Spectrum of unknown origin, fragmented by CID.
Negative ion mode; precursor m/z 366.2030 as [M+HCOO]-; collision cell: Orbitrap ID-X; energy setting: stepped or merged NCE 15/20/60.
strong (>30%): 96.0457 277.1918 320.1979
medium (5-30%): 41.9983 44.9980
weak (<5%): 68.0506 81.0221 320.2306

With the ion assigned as [M+HCOO]-, the free molecule has mass 366.2030 - 44.9982 = 321.2048.
Accurate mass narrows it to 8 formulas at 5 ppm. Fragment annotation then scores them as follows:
C12H28ClN7O +1.3 ppm, 99%
C17H27N3O3 -1.4 ppm, 99%
C11H28N7O2P +1.8 ppm, 99%
C10H24FN9O2 +3.4 ppm, 99%
C10H27N9OS -3.5 ppm, 100%
Tied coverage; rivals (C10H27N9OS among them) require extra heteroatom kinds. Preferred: C17H27N3O3, -1.4 ppm, RDBE 6.
Main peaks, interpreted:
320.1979 C17H26N3O3-, loss of formic acid from the adduct (CH2O2)
96.0457 C5H6NO-, loss of C13H22N2O4
41.9983 CNO-, loss of C17H28N2O4; cyanate
Top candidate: 4-cyclohexyl-N-[(1-ethyl-2,4-dioxo-1,2,3,4-tetrahydropyrimidin-5-yl)methyl]butanamide, C17H27N3O3, SMILES c1c(CNC(=O)CCCC2CCCCC2)c(=O)[nH]c(=O)n1CC
